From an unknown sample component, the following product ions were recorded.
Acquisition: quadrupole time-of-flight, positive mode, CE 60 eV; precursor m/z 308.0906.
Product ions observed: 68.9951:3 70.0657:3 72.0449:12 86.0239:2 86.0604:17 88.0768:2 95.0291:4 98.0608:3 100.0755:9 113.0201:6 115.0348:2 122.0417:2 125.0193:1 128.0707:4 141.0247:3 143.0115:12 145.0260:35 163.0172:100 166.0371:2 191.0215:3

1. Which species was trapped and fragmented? [M+H]+
2. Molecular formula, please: C13H13F4NO3
3. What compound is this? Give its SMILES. O=C(COc1ccc(F)c(C(F)(F)F)c1)N1CCOCC1
4. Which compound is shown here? 2-[4-fluoro-3-(trifluoromethyl)phenoxy]-1-(morpholin-4-yl)ethan-1-one
